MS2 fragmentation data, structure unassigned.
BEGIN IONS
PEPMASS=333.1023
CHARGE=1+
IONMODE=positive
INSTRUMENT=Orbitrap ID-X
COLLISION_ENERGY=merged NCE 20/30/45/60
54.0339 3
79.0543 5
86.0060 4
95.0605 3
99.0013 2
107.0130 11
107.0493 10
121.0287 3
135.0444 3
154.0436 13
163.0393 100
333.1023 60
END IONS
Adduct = [M+H]+
Formula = C15H16N4O3S
Smiles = Cc1nnc(N2CC(NC(=O)c3cccc4c3OCCO4)C2)s1
